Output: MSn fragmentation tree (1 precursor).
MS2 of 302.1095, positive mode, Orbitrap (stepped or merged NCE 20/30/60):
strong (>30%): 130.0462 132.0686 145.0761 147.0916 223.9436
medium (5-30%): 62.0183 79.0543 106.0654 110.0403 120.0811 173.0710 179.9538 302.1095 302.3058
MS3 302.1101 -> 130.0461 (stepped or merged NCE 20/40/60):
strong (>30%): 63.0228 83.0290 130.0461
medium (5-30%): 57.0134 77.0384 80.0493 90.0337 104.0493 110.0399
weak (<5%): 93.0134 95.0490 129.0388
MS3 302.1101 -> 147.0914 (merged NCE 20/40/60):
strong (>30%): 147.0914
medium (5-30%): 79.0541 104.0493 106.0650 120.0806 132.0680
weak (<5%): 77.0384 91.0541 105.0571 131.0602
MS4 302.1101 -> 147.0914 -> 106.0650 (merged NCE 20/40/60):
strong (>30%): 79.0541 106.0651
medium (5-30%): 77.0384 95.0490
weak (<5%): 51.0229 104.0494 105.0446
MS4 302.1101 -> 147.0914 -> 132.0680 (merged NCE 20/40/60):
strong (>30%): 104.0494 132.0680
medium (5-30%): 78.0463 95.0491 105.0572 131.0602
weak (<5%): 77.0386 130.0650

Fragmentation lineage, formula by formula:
C16H14F2N3O+ -(C10H8N2O)-> C6H6F2N+
C16H14F2N3O+ -(C7H3F2NO)-> C9H11N2+ -(C2H3N)-> C7H8N+
C16H14F2N3O+ -(C7H3F2NO)-> C9H11N2+ -(CH3)-> C8H8N2+
ADDUCT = [M+H]+
FORMULA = C16H13F2N3O
SMILES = c1c(NC(=O)Nc2ccc(F)c(F)c2)c2ccccc2n1C
